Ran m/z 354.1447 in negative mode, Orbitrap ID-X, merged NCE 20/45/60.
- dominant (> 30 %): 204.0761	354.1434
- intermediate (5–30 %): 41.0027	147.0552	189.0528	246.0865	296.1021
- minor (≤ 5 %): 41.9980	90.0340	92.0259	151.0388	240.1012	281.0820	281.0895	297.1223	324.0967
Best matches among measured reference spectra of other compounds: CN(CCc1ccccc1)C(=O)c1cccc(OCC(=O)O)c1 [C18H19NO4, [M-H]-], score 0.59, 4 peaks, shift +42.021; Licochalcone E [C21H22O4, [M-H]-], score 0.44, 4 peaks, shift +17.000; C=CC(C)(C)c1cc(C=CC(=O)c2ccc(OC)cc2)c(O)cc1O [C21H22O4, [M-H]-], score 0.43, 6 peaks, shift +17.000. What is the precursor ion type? [M-H]-. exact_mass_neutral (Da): 355.1532. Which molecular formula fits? C19H21N3O4. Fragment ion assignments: 296.1021 C16H14N3O3-, 246.0865 C12H12N3O3-, 204.0761 C10H10N3O2-, 189.0528 C9H7N3O2-, 41.0027 C2HO-. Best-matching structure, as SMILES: COc1ccc(C2=C(C(C)=O)C(C)Nc3c2c(=O)n(C)c(=O)n3C)cc1.
